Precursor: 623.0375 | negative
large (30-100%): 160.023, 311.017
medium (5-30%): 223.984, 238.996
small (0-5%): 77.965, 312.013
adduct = [2M-H]-
neutral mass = 312.0238
formula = C12H12N2O4S2
fragments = 311.017 C12H11N2O4S2-; 238.996 C9H7N2O2S2-; 160.023 C9H6NS-
rdbe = 8
groups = carboxylic acid; sulfonamide; benzene ring; thiazole
smiles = CC(NS(=O)(=O)c1csc(-c2ccccc2)n1)C(=O)O
instrument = Bruker timsTOF Pro 2
collision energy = stepped 20/40/60 eV
ccs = 219.4
